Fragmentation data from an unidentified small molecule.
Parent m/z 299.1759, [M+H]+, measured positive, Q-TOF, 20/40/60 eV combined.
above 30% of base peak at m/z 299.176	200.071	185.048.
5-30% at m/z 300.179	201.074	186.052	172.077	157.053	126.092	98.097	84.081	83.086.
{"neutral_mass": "298.1681", "precursor_ion": "C18H23N2O2+", "fragments": "200.071 C12H10NO2+; 185.048 C11H7NO2+; 172.077 C11H10NO+; 126.092 C7H12NO+; 83.086 C6H11+", "diagnostic_ions": "84.081 = tetrahydropyridinium (piperidine type)", "formula": "C18H22N2O2", "rdbe": "9", "groups": "amide, methoxy, benzene ring, piperidine", "smiles": "COc1ccccc1-c1c[nH]cc1C(=O)N1CCCC(C)C1"}
